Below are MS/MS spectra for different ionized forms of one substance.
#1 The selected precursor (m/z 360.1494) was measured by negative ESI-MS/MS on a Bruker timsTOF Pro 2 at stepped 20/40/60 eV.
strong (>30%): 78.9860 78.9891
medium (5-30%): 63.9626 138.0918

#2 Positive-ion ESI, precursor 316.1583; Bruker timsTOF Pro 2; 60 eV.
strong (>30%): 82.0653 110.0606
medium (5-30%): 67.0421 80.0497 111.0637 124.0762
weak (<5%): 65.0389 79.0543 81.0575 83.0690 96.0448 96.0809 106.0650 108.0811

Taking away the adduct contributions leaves 315.1512 from 360.1494 as [M+HCOO]-; 315.1510 from 316.1583 as [M+H]+.
Question: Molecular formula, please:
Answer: C15H25NO4S
Question: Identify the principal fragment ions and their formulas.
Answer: from the [M+HCOO]- precursor, 78.9860 CH3O2S-, 63.9626 O2S-
Question: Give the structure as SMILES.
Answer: CCc1noc(C)c1CS(=O)(=O)CC1(O)CCC(C)CC1
